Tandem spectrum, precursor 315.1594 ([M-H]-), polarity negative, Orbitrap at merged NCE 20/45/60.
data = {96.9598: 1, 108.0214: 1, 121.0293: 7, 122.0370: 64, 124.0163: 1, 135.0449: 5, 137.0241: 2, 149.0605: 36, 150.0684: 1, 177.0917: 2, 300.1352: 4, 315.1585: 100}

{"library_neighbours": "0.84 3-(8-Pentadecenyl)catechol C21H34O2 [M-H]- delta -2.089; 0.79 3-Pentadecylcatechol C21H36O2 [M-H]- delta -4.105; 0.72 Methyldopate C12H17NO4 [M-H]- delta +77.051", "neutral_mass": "316.1675", "formula": "C19H24O4", "class": "Lignans, neolignans and related compounds / Dibenzylbutane lignans", "smiles": "COc1cc(CC(C)C(C)Cc2ccc(O)c(O)c2)ccc1O"}
